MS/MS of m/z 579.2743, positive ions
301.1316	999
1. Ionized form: [2M+Na]+
2. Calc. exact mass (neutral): 278.1419
3. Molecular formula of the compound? C18H18N2O
4. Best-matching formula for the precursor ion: C36H36N4NaO2+
5. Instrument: Bruker timsTOF Pro 2
6. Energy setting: 40 eV
7. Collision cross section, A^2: 246.7
